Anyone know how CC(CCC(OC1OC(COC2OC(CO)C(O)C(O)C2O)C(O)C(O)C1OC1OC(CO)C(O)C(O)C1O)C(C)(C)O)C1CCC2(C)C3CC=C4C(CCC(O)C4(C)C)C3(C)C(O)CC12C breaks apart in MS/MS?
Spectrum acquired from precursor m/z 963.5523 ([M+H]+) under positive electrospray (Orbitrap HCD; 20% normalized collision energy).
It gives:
<Mz>459.383 441.373 423.362 405.352 325.113 289.092 271.081 207.174 191.179 189.164 187.148 163.060 145.049 127.039 97.028 85.028</Mz>
<int>11 42 61 13 62 12 6 7 4 6 5 86 100 22 9 40</int>
